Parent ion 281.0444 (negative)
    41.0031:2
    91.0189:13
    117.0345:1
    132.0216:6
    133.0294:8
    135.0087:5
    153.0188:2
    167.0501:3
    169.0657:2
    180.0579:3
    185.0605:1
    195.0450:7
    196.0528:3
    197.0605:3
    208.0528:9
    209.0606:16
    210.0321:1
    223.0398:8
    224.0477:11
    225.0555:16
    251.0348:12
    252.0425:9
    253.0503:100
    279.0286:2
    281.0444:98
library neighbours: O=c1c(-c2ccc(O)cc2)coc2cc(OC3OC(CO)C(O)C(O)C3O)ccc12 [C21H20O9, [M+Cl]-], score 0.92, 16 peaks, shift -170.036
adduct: [M-H]-
neutral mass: 282.0528
formula: C16H10O5
np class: Shikimates and Phenylpropanoids; Isoflavonoids; Isoflavones
smiles: o1cc(-c2ccc3c(c2)OCO3)c(=O)c2ccc(O)cc12
name: Pseudobaptigenin
instrument: Orbitrap ID-X, MSn scans merged into one pseudo-MS2
collision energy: stepped or merged NCE 20/40/45/60
